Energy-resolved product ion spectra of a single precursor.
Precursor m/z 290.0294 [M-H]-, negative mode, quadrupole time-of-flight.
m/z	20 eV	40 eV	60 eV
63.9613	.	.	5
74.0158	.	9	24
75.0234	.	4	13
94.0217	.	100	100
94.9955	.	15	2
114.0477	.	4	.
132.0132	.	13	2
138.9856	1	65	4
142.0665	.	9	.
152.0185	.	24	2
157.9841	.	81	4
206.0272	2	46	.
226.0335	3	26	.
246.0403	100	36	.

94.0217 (C6H3F-) becomes the base peak at high energy, while 246.0403 (C10H10F2NO2S-) holds that role at low energy.
FORMULA: C11H11F2NO4S
SMILES: O=C(O)c1ccc(S(=O)(=O)N2CCC(F)C2)cc1F
NAME: 2-fluoro-4-{[(3R)-3-fluoropyrrolidin-1-yl]sulfonyl}benzoic acid
